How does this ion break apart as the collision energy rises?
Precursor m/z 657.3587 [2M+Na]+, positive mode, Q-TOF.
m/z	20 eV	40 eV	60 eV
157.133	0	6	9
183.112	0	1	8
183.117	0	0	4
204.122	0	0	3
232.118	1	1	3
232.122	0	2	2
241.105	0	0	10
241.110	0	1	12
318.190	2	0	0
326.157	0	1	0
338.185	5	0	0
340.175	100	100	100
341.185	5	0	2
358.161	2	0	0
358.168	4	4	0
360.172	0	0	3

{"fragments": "340.175 C16H23N5NaO2+", "formula": "C16H23N5O2", "smiles": "CC(=O)NC(C)(C)c1noc(-c2cc(C3CCCCC3)n[nH]2)n1"}
